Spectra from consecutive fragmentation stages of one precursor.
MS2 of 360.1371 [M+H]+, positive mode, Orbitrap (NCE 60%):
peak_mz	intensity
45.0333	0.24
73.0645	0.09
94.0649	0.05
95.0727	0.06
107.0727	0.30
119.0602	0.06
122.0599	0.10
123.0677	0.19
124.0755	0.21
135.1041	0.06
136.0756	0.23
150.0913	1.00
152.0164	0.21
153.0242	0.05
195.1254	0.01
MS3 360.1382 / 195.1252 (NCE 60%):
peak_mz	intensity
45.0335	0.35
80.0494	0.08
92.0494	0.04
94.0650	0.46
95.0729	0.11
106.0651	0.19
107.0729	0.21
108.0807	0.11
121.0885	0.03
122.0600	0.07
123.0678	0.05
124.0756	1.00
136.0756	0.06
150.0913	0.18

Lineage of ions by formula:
C18H22N3O3S+, minus C7H5N2OS gives C11H17NO2+
Formula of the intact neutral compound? C18H21N3O3S
How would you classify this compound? Organoheterocyclic compounds > Benzimidazoles > Sulfinylbenzimidazoles
Compound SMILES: COCCCOc1ccnc(C[S+]([O-])c2nc3ccccc3[nH]2)c1C
Identity: Rabeprazole
